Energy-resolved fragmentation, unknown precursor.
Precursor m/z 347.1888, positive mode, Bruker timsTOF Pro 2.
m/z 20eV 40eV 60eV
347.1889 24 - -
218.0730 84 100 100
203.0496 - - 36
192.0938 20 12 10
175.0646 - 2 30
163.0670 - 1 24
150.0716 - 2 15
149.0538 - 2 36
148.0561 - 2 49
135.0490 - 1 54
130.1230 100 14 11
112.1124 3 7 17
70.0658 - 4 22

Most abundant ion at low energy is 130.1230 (C7H16NO+); at high energy it is 218.0730 (C11H9FN3O+).
ADDUCT	[M+H]+
FRAGMENTS	218.0730 C11H9FN3O+; 192.0938 C10H11FN3+; 163.0670 C9H8FN2+; 130.1230 C7H16NO+; 112.1124 C7H14N+; 70.0658 C4H8N+
FORMULA	C18H23FN4O2
SMILES	CC(O)CC1CCCN1C(=O)Nc1cc(-c2ccc(F)cc2)n(C)n1
